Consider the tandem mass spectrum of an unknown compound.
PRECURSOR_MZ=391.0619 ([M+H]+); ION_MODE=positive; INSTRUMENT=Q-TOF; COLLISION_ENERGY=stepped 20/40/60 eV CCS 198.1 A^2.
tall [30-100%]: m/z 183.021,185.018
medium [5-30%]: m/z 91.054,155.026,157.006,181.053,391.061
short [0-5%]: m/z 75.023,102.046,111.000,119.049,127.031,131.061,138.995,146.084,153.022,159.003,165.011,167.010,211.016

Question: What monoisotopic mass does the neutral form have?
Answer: 390.0538
Question: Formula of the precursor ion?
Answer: C19H17Cl2N2O3+
Question: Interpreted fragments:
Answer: 183.021 C9H8ClO2+; 181.053 C9H10ClN2+; 157.006 C7H6ClO2+
Question: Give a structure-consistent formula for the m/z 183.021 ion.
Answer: C9H8ClO2+
Question: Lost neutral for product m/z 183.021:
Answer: C10H9ClN2O
Question: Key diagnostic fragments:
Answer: 91.054 = benzyl/tropylium
Question: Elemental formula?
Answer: C19H16Cl2N2O3
Question: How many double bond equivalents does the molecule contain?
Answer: 12
Question: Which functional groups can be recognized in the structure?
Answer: amide; nitrile; benzene ring; aryl chloride
Question: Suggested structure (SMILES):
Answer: CCN(C(=O)Cc1cc(Cl)c2c(c1)OCCO2)c1ccc(C#N)c(Cl)c1
